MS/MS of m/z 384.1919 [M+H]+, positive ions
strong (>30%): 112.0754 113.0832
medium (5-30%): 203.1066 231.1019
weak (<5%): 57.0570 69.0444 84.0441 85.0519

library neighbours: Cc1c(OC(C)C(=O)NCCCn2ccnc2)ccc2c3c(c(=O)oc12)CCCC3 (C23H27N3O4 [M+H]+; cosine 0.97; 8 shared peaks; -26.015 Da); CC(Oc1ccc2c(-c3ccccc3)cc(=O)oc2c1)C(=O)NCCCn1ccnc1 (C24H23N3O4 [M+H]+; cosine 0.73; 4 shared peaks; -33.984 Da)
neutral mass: 383.1845
candidate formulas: C21H25N3O4 (+0.3 ppm), C16H26ClN7O2 (+2.5 ppm), C19H30NO5P (-4.0 ppm); 35 CHNOPSFCl formulas within 5 ppm
formula: C21H25N3O4
smiles: CCCc1cc(=O)oc2cc(OC(C)C(=O)NCCCn3ccnc3)ccc12
instrument: Orbitrap ID-X
collision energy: NCE 60
